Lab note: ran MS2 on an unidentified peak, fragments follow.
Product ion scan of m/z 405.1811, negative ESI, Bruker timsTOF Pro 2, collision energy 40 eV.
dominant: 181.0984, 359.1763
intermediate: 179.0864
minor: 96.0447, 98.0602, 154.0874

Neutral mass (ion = [M+HCOO]-): 405.1811 - 44.9982 = 360.1829 Da.
Accurate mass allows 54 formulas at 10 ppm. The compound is C23H24N2O2 (-2.4 ppm, 13 rings plus double bonds).
Peak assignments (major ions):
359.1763 C23H23N2O2-, loss of formic acid from the adduct (CH2O2)
181.0984 C9H13N2O2-, loss of C15H12O2
179.0864 C14H11-, loss of C10H14N2O4
Substructure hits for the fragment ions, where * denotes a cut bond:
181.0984 *CC(*)CNC(=O)C1CCCC(=O)N1
179.0864 *C1c2ccccc2C(*)c2ccccc21
Record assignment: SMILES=C1C2c3ccccc3C(c3ccccc32)C1CNC(=O)C1CCCC(=O)N1; formula=C23H24N2O2
